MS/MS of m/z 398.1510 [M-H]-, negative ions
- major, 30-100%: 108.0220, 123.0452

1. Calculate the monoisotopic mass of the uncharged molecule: 399.1583
2. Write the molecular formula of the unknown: C24H21N3O3
3. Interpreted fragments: 123.0452 C7H7O2-
4. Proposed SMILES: C(COc1ccccc1OC)NC(=O)c1cc(-c2cccnc2)nc2ccccc12
5. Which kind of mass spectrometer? Bruker timsTOF Pro 2
6. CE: stepped 20/40/60 eV
7. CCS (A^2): 204.6
